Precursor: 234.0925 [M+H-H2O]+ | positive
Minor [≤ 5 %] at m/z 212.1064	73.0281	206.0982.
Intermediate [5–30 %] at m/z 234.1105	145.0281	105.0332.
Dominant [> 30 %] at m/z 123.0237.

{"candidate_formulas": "C13H14FNO3 (+0.1 ppm), C10H19Cl2N3 (+0.7 ppm), C11H16F3NS (+0.9 ppm), C10H15F2NO4 (-4.5 ppm); 9 CHNOPSFCl formulas within 5 ppm", "formula": "C13H14FNO3", "diagnostic_ions": "105.0332 = benzoyl", "smiles": "O=C(O)C1CCCN(C(=O)c2ccccc2F)C1", "instrument": "Orbitrap ID-X", "collision_energy": "NCE 30"}
